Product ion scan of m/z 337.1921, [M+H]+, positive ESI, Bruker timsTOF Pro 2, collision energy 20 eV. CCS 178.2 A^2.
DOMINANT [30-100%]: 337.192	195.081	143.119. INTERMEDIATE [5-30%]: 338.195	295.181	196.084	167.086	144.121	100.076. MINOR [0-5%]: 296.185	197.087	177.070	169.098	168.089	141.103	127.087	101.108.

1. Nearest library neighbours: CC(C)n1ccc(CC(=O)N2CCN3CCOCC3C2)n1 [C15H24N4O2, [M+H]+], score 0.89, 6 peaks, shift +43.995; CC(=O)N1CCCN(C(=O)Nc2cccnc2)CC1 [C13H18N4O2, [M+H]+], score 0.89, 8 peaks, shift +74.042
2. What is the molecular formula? C21H24N2O2
3. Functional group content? amide, benzene ring
4. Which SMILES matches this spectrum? CC(=O)N1CCCN(C(=O)C2CC2c2cccc3ccccc23)CC1
